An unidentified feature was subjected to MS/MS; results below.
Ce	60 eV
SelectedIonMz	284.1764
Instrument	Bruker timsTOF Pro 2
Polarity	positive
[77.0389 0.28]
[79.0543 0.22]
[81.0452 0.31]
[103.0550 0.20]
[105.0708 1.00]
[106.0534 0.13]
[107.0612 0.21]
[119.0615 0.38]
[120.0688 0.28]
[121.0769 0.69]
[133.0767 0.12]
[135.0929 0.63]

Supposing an [M+H]+ ion, M works out to 284.1764 - 1.0073 = 283.1691 Da.
Elemental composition C17H21N3O (+2.3 ppm, RDBE 9), picked from 14 formulas within 10 ppm.
Here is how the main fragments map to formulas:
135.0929 C8H11N2+, loss of C9H11NO
121.0769 C7H9N2+, loss of C10H13NO
120.0688 C7H8N2+, loss of C10H14NO
119.0615 C7H7N2+, loss of C10H15NO
107.0612 C6H7N2+, loss of C11H15NO
105.0708 C8H9+, loss of C9H13N3O
81.0452 C4H5N2+, loss of C13H17NO
79.0543 C6H7+, loss of C11H15N3O
77.0389 C6H5+, loss of C11H17N3O; phenyl
Portions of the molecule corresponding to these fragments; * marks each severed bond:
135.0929 *CC1CCn2ccnc2C1
121.0769 *C1CCn2ccnc2C1
120.0688 *C1CCn2ccnc2C1
119.0615 *C1CCn2ccnc2C1
Solution: N-({5H,6H,7H,8H-imidazo[1,2-a]pyridin-7-yl}methyl)-2-(2-methylphenyl)acetamide (C17H21N3O), SMILES Cc1ccccc1CC(=O)NCC1CCn2ccnc2C1.
